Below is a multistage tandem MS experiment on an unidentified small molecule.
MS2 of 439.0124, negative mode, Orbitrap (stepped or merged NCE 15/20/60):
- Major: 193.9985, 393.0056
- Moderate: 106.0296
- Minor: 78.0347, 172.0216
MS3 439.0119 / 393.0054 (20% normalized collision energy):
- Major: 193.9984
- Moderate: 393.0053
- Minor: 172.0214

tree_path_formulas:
C16H9ClF5N2O5-, minus CH2O2 gives C15H7ClF5N2O3-
How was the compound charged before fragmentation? [M+HCOO]-. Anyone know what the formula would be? C15H8ClF5N2O3. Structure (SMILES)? c1cc2c(cc1NC(=O)Nc1ccc(Cl)c(C(F)(F)F)c1)OC(F)(F)O2.
